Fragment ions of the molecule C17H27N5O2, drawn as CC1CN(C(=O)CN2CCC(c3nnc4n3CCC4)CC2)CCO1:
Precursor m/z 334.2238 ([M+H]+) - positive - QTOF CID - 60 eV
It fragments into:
strong (>30%): 96.0810 [C6H10N+]
medium (5-30%): 81.0575 [C5H7N+] 94.0654 [C6H8N+]
weak (<5%): 68.0495 [C4H6N+] 79.0545 [C6H7+] 80.0498 [C5H6N+] 110.0714 [C5H8N3+]
CCS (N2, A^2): 184.4
